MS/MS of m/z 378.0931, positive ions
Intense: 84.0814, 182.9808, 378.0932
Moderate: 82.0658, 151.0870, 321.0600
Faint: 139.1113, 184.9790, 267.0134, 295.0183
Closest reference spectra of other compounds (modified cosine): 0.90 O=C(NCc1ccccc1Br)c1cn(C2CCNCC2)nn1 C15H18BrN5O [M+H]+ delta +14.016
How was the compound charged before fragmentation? [M+H]+
Calculate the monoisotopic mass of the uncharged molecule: 377.0851
Formula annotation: C16H20BrN5O
Name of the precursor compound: N-[(4-bromo-2-methylphenyl)methyl]-1-(piperidin-4-yl)-1H-1,2,3-triazole-4-carboxamide
Compound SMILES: Cc1cc(Br)ccc1CNC(=O)c1cn(C2CCNCC2)nn1
Which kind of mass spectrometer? Bruker timsTOF Pro 2
Which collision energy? 20 eV
Collision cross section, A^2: 198.0
